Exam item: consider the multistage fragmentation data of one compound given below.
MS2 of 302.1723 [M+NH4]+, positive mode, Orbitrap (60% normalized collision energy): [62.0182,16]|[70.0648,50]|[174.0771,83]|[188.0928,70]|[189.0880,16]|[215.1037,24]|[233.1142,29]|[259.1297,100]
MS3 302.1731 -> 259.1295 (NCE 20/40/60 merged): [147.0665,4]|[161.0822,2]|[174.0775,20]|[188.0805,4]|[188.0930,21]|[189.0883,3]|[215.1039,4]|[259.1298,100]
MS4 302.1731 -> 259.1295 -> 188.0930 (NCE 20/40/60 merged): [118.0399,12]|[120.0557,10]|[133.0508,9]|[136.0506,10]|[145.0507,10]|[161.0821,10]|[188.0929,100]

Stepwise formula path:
C14H20N7O+ -(C2H5N)-> C12H15N6O+
What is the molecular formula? C14H16N6O
Proposed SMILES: Cn1ncc2c(Nc3ccccc3)nc(NCCO)nc21
So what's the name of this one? 2-((1-methyl-4-(phenylamino)-1H-pyrazolo(3,4-d)pyrimidin-6-yl)amino)ethanol
